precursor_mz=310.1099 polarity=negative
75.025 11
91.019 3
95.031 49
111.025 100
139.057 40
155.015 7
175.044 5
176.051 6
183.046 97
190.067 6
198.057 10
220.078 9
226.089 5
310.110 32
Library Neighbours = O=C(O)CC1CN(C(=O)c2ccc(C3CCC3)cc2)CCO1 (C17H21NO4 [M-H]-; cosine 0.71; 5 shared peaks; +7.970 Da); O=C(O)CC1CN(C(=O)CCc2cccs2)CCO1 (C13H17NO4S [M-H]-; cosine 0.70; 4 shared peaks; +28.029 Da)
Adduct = [M-H]-
Neutral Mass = 311.1169
Candidate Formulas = C15H18FNO5 (+0.9 ppm), C11H23ClN3O3P (+2.0 ppm), C10H18F5NO4 (+5.1 ppm), C10H19ClF5N3 (-5.1 ppm); 39 CHNOPSFCl formulas within 10 ppm
Formula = C15H18FNO5
Smiles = CCOc1c(F)cccc1C(=O)N1CCOC(CC(=O)O)C1
Instrument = Bruker timsTOF Pro 2
Collision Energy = 20/40/60 eV combined
Ccs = 171.3
